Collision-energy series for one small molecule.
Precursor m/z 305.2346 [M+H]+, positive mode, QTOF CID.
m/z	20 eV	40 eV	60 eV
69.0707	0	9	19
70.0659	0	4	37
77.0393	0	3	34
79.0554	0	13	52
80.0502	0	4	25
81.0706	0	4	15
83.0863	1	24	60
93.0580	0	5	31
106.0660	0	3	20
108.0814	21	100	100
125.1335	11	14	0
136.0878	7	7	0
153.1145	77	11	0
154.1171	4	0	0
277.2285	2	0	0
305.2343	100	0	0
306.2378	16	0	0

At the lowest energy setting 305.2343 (C17H29N4O+) is the base peak; at the highest, 108.0814 (C7H10N+) is.
Fragments	153.1145 C7H13N4+; 125.1335 C9H17+; 108.0814 C7H10N+; 106.0660 C7H8N+; 93.0580 C6H7N+; 83.0863 C6H11+; 81.0706 C6H9+; 80.0502 C5H6N+
Formula	C17H28N4O
Smiles	CC1CC(C(=O)NCc2cn(C3CCC3)nn2)CC(C)(C)C1
